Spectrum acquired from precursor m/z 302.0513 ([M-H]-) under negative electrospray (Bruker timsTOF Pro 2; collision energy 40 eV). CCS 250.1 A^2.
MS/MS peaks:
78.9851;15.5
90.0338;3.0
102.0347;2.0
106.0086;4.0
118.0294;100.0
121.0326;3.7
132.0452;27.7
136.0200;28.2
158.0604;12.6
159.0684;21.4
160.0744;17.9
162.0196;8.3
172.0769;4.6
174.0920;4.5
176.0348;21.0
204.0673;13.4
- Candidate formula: C12H14FNO5S
- Elucidated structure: CC(C)(C(=O)Nc1cc(C(=O)O)ccc1F)S(C)(=O)=O
